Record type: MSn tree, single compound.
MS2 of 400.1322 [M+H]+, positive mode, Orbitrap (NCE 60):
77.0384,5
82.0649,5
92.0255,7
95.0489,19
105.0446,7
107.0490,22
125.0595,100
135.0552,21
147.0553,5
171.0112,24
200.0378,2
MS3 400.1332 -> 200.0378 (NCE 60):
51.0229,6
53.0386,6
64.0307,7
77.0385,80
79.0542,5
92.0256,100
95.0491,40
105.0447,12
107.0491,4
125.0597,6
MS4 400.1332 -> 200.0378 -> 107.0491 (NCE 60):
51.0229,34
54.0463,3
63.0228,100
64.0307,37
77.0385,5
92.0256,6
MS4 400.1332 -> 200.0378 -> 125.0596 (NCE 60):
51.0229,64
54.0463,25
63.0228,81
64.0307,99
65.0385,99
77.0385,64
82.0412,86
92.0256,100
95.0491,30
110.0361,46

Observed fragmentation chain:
C20H22N3O4S+ -(C12H12N2O)-> C8H10NO3S+ -(CH3NO2S)-> C7H7O+
Formula: C20H21N3O4S
Smiles: COc1cccc(S(=O)(=O)N2CCCC(n3cnc4ccccc4c3=O)C2)c1
